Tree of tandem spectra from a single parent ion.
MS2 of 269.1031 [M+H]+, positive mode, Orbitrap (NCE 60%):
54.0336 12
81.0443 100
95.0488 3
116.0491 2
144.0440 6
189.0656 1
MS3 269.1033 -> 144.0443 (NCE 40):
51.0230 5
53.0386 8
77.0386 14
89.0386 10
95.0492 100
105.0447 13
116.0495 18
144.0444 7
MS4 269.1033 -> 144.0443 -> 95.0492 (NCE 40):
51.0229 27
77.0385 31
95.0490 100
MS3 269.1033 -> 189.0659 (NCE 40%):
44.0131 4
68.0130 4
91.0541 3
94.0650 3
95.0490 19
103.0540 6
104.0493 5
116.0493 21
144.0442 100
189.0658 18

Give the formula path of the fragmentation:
C14H13N4O2+ -(C5H7N3O)-> C9H6NO+
C14H13N4O2+ -(C4H4N2)-> C10H9N2O2+
- Neutral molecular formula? C14H12N4O2
- 2D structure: O=C(NCc1cnc[nH]1)c1cc(-c2ccccc2)no1
